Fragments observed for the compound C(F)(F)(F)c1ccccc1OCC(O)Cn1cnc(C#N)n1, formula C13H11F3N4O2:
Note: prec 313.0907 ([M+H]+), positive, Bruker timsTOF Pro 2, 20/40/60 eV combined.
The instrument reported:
77.039 12 C6H5+
95.035 100 C3H3N4+
101.039 6 C8H5+
103.054 23 C8H7+
109.045 8 C7H6F+
115.055 8
121.028 17
127.036 23 C7H5F2+
131.049 50 C9H7O+
133.048 13
143.031 14 C7H5F2O+
145.026 10 C7H4F3+
149.040 27
151.056 15
153.035 6
159.044 82
169.047 6
179.051 80 C10H8FO2+
273.078 24 C13H10FN4O2+
313.091 23 C13H12F3N4O2+
